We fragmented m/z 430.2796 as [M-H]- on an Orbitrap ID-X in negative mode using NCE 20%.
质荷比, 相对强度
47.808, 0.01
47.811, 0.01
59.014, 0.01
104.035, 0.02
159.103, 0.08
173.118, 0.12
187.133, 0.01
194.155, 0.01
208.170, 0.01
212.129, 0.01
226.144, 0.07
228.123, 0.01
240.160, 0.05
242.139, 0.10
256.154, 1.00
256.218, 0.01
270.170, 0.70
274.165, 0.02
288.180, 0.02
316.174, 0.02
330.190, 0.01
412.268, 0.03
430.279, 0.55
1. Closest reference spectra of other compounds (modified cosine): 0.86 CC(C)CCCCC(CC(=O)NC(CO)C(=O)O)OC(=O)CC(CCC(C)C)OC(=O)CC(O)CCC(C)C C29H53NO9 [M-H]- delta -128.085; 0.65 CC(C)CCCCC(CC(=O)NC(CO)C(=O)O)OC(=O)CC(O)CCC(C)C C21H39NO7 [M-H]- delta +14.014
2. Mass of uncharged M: 431.2883
3. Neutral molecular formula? C22H41NO7
4. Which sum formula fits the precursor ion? C22H40NO7-
5. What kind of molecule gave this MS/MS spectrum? Amino acids, peptides, and analogues
6. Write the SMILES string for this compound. C(CC(C)CC)C(O)CC(=O)OC(CCCCC(C)C)CC(=O)NC(CO)C(=O)O
